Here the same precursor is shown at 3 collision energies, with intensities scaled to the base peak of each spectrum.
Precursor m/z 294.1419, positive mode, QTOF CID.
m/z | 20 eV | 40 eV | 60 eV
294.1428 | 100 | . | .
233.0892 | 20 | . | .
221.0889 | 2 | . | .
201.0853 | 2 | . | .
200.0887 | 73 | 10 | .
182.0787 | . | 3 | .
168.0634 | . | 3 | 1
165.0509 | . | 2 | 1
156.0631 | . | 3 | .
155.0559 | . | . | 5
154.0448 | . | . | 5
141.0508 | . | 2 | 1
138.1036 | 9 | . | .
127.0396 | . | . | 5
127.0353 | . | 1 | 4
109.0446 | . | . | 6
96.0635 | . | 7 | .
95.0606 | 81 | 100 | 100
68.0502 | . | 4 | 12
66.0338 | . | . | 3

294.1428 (C15H18F2N3O+) rules the low-energy spectrum, and 95.0606 (C5H7N2+) rules the high-energy one.
Q: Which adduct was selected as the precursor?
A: [M+H]+
Q: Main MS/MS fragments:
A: 233.0892 C13H11F2N2+; 200.0887 C10H12F2NO+; 95.0606 C5H7N2+; 68.0502 C4H6N+
Q: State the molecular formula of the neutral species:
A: C15H17F2N3O
Q: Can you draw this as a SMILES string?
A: Cc1c[nH]nc1CN1CCOC(c2ccc(F)c(F)c2)C1
Q: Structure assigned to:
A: 2-(3,4-difluorophenyl)-4-[(4-methyl-1H-pyrazol-3-yl)methyl]morpholine
